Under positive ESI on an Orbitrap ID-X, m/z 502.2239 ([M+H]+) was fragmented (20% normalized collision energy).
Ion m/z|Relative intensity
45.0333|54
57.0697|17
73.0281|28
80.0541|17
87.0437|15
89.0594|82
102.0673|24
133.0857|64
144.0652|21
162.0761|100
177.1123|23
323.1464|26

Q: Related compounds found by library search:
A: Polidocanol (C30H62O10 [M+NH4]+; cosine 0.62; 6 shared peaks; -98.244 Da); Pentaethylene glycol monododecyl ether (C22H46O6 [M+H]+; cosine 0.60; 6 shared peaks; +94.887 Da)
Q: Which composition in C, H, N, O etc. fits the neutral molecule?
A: C18H35N3O13
Q: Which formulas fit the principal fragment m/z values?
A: 162.0761 C6H12NO4+; 133.0857 C6H13O3+; 89.0594 C4H9O2+
Q: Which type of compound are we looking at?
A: Organooxygen compounds / Carbohydrates and carbohydrate conjugates
Q: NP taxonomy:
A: Carbohydrates / Polyols
Q: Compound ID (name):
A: D-Glucosaminide
Q: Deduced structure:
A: NC1C(OC2C(CO)OC(OC3C(CO)OC(O)C(N)C3O)C(N)C2O)OC(CO)C(O)C1O
